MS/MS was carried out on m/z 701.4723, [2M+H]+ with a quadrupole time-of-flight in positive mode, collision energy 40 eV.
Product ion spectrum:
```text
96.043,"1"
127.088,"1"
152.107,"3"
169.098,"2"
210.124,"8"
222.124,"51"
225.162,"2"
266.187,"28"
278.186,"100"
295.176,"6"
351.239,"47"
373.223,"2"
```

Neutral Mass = 350.2318
Formula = C18H30N4O3
Fragments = 351.239 C18H31N4O3+, 278.186 C15H24N3O2+, 266.187 C14H24N3O2+, 222.124 C11H16N3O2+, 210.124 C10H16N3O2+
Smiles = O(C)CCn1cc(C2C(CNC(=O)CC)CC(=O)N2C(C)(C)C)cn1
Name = N-{[(2R,3S)-1-tert-butyl-2-[1-(2-methoxyethyl)-1H-pyrazol-4-yl]-5-oxopyrrolidin-3-yl]methyl}propanamide
